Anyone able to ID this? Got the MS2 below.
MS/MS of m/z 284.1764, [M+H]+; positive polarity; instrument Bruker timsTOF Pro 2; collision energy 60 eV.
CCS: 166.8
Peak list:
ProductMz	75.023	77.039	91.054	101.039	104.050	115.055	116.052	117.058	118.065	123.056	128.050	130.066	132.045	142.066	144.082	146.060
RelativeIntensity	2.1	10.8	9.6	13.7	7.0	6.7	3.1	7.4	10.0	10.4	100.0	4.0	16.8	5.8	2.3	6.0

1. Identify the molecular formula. C17H21N3O
2. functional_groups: amide, benzene ring, pyrazole
3. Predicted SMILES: C1CCN(C(=O)c2cc(C)nn2C)c2ccccc2C1C
